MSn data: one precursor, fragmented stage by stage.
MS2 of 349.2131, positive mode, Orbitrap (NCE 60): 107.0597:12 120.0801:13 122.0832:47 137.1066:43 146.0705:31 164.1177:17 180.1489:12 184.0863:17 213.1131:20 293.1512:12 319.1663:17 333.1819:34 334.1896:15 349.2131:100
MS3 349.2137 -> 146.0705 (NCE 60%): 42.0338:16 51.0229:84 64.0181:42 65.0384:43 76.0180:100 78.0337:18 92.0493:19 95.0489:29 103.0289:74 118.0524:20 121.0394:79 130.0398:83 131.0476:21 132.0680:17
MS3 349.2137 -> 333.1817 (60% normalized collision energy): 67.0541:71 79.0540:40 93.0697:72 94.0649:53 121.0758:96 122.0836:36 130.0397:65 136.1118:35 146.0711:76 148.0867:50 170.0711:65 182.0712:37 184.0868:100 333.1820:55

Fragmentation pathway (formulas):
C20H25N6+ -(C12H17N3)-> C8H8N3+
C20H25N6+ -(CH4)-> C19H21N6+
1. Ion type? [M+H]+
2. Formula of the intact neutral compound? C20H24N6
3. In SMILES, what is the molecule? CC(C)(C)c1ccc(N2CC3CN(c4ccc(C#N)nc4)CC3C2)nn1
